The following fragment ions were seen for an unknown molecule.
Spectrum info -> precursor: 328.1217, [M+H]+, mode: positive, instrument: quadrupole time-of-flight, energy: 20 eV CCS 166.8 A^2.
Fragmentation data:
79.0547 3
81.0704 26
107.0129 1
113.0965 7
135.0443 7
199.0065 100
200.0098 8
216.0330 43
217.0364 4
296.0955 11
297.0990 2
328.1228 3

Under [M+H]+, neutral M equals 328.1217 - 1.0073 = 327.1144 Da.
The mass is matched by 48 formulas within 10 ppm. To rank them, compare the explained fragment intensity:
C15H21NO5S +1.2 ppm, 93%
C18H18ClN3O +1.8 ppm, 93%
C17H18N3O2P +2.3 ppm, 93%
C17H23Cl2NO -3.8 ppm, 93%
C16H14FN5O2 +3.9 ppm, 93%
Fragment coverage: C15H21NO5S equals C18H18ClN3O. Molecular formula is C15H21NO5S (+1.2 ppm, RDBE 6).
Product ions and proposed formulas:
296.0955 C14H18NO4S+, loss of methanol (CH4O)
216.0330 C8H10NO4S+, loss of C7H12O
199.0065 C8H7O4S+, loss of C7H15NO
135.0443 C8H7O2+, loss of C7H15NO3S
81.0704 C6H9+, loss of C9H13NO5S
Compound: COC1CCC(NS(=O)(=O)c2cccc3c2OCCO3)CC1; Formula: C15H21NO5S
